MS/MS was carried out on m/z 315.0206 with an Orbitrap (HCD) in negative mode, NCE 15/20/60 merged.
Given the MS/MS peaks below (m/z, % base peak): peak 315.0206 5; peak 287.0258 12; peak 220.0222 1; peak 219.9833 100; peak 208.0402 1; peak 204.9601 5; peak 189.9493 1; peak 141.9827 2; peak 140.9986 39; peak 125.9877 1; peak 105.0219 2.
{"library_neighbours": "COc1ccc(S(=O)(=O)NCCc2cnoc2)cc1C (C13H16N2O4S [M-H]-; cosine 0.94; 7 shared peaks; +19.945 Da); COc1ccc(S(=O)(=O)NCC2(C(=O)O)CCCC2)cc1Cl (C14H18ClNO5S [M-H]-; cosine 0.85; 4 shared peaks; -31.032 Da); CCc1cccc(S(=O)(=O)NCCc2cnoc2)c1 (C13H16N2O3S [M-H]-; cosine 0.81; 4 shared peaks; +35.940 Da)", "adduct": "[M-H]-", "formula": "C12H13ClN2O4S", "fragments": "287.0258 C11H12ClN2O3S-, 219.9833 C7H7ClNO3S-", "neutral_losses": "CO (carbon monoxide) to 287.0258", "smiles": "COc1ccc(S(=O)(=O)NCCc2cnoc2)cc1Cl"}
